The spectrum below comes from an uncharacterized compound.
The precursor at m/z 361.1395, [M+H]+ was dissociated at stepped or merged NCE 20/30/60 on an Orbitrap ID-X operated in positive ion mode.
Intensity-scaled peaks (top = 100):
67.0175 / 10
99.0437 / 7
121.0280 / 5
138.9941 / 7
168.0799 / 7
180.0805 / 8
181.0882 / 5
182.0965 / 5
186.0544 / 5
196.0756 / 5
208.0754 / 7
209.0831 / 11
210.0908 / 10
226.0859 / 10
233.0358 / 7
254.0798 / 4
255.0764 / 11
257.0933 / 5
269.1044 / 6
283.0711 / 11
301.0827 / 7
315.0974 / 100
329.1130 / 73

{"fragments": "329.1130 C17H17N2O5+; 315.0974 C16H15N2O5+; 283.0711 C15H11N2O4+; 255.0764 C14H11N2O3+; 226.0859 C14H12NO2+; 210.0908 C14H12NO+; 99.0437 C5H7O2+; 67.0175 C4H3O+", "formula": "C18H20N2O6", "name": "nitrendipine", "smiles": "CCOC(=O)C1=C(C)NC(C)=C(C(=O)OC)C1c1cccc([N+](=O)[O-])c1"}
